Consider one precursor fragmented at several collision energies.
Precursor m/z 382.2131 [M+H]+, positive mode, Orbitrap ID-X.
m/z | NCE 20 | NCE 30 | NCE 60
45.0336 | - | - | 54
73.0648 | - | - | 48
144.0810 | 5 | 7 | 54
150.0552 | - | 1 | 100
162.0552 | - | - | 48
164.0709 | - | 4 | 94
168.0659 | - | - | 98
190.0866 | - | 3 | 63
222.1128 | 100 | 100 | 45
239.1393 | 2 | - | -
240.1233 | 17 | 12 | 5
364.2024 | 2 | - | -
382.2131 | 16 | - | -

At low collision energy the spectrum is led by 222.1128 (C12H16NO3+); at high energy, 150.0552 (C8H8NO2+) takes over.
FORMULA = C22H27N3O3
SMILES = COCCCn1c(C)cc(C)c(C(=O)NCCc2c[nH]c3ccccc23)c1=O
